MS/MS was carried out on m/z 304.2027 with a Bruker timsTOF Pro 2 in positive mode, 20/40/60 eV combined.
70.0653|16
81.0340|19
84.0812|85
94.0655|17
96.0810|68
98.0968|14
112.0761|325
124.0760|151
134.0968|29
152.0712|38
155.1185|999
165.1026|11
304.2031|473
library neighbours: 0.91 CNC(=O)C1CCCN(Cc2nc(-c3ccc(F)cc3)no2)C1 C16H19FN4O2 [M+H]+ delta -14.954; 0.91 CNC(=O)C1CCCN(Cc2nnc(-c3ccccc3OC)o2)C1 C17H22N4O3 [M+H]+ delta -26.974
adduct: [M+H]+
candidate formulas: C14H26FN3O3 (-1.3 ppm), C17H25N3O2 (+2.5 ppm), C10H22FN9O (+7.5 ppm); 10 CHNOPSFCl formulas within 10 ppm
formula: C17H25N3O2
fragments: 155.1185 C8H15N2O+; 124.0760 C7H10NO+; 112.0761 C6H10NO+
name: 1-{[(3-ethylphenyl)carbamoyl]methyl}-N-methylpiperidine-3-carboxamide
smiles: c1(CC)cccc(NC(=O)CN2CCCC(C(=O)NC)C2)c1
